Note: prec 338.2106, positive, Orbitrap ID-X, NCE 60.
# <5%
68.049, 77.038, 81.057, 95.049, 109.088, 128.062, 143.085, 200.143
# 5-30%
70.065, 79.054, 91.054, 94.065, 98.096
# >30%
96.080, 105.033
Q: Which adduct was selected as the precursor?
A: [M+H]+
Q: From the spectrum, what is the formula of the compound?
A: C22H27NO2
Q: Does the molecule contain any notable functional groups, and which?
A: ketone; alcohol; tertiary amine; benzene ring; piperidine
Q: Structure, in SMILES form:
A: c1ccccc1C(O)CC1CCCC(CC(=O)c2ccccc2)N1C
Q: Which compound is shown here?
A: lobeline
Q: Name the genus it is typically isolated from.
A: Lobelia
